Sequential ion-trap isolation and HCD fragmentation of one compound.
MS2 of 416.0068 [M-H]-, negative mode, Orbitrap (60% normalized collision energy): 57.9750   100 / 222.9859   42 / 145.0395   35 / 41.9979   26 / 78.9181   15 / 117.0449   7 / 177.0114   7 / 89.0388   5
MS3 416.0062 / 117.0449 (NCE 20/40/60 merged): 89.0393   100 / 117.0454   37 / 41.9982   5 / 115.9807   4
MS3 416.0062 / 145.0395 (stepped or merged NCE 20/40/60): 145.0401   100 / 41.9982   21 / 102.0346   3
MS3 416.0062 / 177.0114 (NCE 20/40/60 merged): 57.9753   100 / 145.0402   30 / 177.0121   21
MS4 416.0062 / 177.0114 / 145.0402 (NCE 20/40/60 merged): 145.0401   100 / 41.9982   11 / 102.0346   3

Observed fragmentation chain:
C18H15BrN3O2S-, minus C10H10BrNO gives C8H5N2OS-, minus S gives C8H5N2O-
Question: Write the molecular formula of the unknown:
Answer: C18H16BrN3O2S
Question: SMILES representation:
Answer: Cc1cc(Br)cc(C)c1NC(=O)Cn1nc(-c2ccccc2)oc1=S
